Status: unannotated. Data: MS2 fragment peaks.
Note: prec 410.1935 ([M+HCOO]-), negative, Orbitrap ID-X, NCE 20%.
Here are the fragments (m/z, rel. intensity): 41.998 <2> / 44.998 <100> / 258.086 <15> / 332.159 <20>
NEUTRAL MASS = 365.1951
PRECURSOR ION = C19H28N3O7-
FORMULA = C18H27N3O5
RDBE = 7
GROUPS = ester, methoxy, urea, carbamate, benzene ring
SMILES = COC(=O)C(Cc1ccccc1)NC(=O)NCCNC(=O)OC(C)(C)C
